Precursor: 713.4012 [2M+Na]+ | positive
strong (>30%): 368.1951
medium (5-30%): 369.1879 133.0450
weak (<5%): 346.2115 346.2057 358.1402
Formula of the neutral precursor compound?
C19H27N3O3
What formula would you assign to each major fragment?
368.1951 C19H27N3NaO3+
Which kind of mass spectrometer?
Bruker timsTOF Pro 2
CE:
40 eV
Collision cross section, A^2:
261.3
